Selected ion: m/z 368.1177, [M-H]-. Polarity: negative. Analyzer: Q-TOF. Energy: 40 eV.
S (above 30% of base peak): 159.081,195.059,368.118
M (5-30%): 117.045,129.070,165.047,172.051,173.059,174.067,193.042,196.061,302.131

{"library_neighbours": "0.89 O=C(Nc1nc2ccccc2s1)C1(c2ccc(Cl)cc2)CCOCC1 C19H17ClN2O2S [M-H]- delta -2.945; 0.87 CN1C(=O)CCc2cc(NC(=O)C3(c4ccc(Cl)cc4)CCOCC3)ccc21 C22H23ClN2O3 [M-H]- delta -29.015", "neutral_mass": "369.1244", "candidate_formulas": "C20H20ClN3O2 (+1.5 ppm), C12H21ClF5N3O2 (+2.0 ppm), C13H22F3N5S2 (-5.1 ppm), C11H23ClF3N3O5 (-7.7 ppm); 91 CHNOPSFCl formulas within 10 ppm", "formula": "C20H20ClN3O2", "fragments": "302.131 C19H16N3O-, 195.059 C11H12ClO-, 159.081 C11H11O-, 129.070 C10H9-, 117.045 C7H5N2-", "smiles": "O=C(NCC1(c2ccc(Cl)cc2)CCOCC1)c1cccc2cn[nH]c12"}
